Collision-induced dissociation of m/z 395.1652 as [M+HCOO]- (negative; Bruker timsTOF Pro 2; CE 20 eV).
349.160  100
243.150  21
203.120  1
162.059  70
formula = C18H26N2O3S
precursor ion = C19H27N2O5S-
fragments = 349.160 C18H25N2O3S-, 243.150 C15H19N2O-, 162.059 C6H12NO2S-
smiles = CC(NC(=O)N1CC(C)S(=O)(=O)C(C)C1)c1cccc(C2CC2)c1
